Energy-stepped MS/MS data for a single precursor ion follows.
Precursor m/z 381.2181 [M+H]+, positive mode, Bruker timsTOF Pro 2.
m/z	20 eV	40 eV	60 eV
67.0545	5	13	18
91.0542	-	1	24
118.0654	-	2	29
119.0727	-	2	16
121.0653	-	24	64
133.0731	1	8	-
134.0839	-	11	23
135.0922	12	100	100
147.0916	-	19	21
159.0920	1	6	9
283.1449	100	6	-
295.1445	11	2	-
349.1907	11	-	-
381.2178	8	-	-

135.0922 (C8H11N2+) becomes the base peak at high energy, while 283.1449 (C17H19N2O2+) holds that role at low energy.
Annotate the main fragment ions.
349.1907 C22H25N2O2+, 295.1445 C18H19N2O2+, 283.1449 C17H19N2O2+, 147.0916 C9H11N2+, 135.0922 C8H11N2+, 134.0839 C8H10N2+, 121.0653 C8H9O+, 119.0727 C8H9N+
Write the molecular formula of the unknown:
C23H28N2O3
Translate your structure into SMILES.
COCC(Nc1ccc2c(c1)N(C(=O)Cc1cccc(OC)c1)CC2)C1CC1
Any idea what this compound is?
1-{6-[(1-cyclopropyl-2-methoxyethyl)amino]-2,3-dihydro-1H-indol-1-yl}-2-(3-methoxyphenyl)ethan-1-one
